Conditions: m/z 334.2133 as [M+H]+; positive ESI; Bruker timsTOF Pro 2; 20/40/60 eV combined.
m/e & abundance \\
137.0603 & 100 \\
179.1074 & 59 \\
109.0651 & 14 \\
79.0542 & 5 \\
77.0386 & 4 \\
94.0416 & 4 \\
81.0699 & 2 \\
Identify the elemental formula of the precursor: C18H28N3O3+. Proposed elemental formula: C18H27N3O3. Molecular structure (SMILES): COc1ccc(CN2CCC3C(C2)NC(=O)N3C)c(OC(C)C)c1.
